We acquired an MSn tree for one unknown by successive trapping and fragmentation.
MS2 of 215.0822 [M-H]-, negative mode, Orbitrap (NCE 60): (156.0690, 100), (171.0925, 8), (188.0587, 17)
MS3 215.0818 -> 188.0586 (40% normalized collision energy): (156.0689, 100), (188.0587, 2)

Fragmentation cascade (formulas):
C12H11N2O2- -(C2H3)-> C10H8N2O2-
Formula	C12H12N2O2
Smiles	CCc1[nH]c(-c2ccccc2)nc1C(=O)O
